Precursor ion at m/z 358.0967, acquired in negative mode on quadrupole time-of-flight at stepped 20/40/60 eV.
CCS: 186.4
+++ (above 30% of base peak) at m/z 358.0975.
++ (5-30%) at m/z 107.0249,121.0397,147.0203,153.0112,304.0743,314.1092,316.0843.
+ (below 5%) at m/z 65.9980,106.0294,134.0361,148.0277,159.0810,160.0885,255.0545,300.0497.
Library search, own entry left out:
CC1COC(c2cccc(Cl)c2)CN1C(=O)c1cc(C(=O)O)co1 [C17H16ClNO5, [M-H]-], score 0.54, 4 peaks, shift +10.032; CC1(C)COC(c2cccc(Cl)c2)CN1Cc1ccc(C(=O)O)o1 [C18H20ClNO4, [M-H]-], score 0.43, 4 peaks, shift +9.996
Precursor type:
[M-H]-
Formulas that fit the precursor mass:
C18H18ClN3O3 (+0.9 ppm), C15H22Cl2F3NO (+2.6 ppm), C19H21NO2S2 (+7.3 ppm), C18H17NO7 (+9.7 ppm); 91 CHNOPSFCl formulas within 10 ppm
Write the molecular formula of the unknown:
C18H18ClN3O3
What's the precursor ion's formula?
C18H17ClN3O3-
Fragment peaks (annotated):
316.0843 C16H15ClN3O2-; 314.1092 C17H17ClN3O-; 304.0743 C16H15ClNO3-; 160.0885 C9H10N3-; 153.0112 C8H6ClO-; 147.0203 C7H3N2O2-; 121.0397 C6H5N2O-; 107.0249 C5H3N2O-
Key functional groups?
amide; nitrile; benzene ring; morpholine; aryl chloride
Deduced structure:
Cc1onc(CC(=O)N2CC(c3ccccc3Cl)OCC2C)c1C#N
